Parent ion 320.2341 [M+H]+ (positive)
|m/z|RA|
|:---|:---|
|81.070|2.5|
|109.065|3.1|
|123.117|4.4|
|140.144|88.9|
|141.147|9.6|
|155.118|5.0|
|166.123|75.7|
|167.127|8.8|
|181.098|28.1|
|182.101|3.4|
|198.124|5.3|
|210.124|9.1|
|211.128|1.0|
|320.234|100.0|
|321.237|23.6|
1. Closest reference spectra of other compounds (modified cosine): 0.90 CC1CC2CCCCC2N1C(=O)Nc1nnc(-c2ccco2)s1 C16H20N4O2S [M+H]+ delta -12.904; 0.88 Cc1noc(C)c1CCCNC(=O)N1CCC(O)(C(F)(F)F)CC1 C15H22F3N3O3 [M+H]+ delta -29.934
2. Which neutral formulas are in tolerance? C18H29N3O2 (+2.7 ppm), C17H34ClNO2 (-3.1 ppm), C11H26FN9O (+7.5 ppm); 10 CHNOPSFCl formulas within 10 ppm
3. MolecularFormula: C18H29N3O2
4. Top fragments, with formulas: 181.098 C9H13N2O2+; 166.123 C10H16NO+; 140.144 C9H18N+
5. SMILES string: Cc1noc(C)c1CCCNC(=O)N1CC(C)C2CCCCC21
6. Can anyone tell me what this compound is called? N-[3-(3,5-dimethyl-1,2-oxazol-4-yl)propyl]-3-methyl-octahydro-1H-indole-1-carboxamide
7. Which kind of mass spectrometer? Bruker timsTOF Pro 2
8. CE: 20 eV
9. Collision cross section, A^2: 173.6
